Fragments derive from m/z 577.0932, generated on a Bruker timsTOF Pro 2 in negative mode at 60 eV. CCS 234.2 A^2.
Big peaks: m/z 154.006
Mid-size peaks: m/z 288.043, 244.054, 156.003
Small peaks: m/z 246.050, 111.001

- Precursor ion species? [2M-H]-
- Exact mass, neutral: 289.0506
- Chemical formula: C15H12ClNO3
- What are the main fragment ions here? 288.043 C15H11ClNO3-; 244.054 C14H11ClNO-; 154.006 C7H5ClNO-
- Which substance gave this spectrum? 3-{[(4-chlorophenyl)formamido]methyl}benzoic acid
- Give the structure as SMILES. O=C(O)c1cccc(CNC(=O)c2ccc(Cl)cc2)c1
